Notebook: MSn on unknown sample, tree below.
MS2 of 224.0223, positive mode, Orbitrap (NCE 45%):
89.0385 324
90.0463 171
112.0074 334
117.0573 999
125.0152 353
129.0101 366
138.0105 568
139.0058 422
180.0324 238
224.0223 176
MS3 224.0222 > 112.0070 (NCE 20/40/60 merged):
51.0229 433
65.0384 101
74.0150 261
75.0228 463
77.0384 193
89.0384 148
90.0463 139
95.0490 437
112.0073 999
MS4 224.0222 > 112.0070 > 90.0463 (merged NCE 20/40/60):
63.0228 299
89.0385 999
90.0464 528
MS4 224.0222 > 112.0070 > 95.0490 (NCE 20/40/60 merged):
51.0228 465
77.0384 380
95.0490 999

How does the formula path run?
C9H7ClN3O2+ -(C3H2N3O2)-> C6H5Cl+
How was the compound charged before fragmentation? [M+H]+. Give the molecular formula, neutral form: C9H6ClN3O2. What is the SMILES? O=C(O)c1cnnn1-c1ccccc1Cl.
